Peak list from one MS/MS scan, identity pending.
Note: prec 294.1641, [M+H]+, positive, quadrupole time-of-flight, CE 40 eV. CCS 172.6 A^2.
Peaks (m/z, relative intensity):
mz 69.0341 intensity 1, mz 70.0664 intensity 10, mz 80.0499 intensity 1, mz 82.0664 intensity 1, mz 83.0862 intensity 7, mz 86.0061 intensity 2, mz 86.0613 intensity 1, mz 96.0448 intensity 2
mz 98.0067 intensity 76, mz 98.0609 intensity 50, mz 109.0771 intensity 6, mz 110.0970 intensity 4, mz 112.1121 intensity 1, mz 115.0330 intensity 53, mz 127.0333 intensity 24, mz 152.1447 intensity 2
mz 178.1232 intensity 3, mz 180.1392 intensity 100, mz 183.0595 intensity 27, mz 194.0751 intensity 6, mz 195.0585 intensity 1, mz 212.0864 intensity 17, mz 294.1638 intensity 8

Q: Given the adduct [M+H]+, what is the neutral mass? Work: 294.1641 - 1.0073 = 293.1568 Da.
Formula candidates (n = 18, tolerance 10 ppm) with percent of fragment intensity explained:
C12H24FN3O2S -1.7 ppm, 83%
C15H23N3OS +2.2 ppm, 96%
C13H25FNO3P +4.1 ppm, 68%
Taking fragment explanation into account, C15H23N3OS ranks highest (+2.2 ppm; RDBE 6).
Proposed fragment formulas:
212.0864 C9H14N3OS+, loss of C6H10
183.0595 C8H11N2OS+, loss of C7H13N
180.1392 C11H18NO+, loss of C4H6N2S
127.0333 C5H7N2S+, loss of C10H17NO
115.0330 C4H7N2S+, loss of C11H17NO
98.0609 C5H8NO+, loss of C10H16N2S
98.0067 C4H4NS+, loss of C11H20N2O
83.0862 C6H11+, loss of C9H13N3OS
70.0664 C4H8N+, loss of C11H16N2OS; pyrrolinium (proline/pyrrolidine immonium)
The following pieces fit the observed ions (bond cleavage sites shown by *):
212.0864 *N1CCC(C(=O)NCc2nccs2)C1
180.1392 *C(=O)C1CCN(C2CCCCC2)C1
115.0330 *NCc1nccs1
98.0609 *C(=O)C1CCN(*)C1
With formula C15H23N3OS, the structure that explains the spectrum is C1CCCC(N2CCC(C(=O)NCc3nccs3)C2)C1.
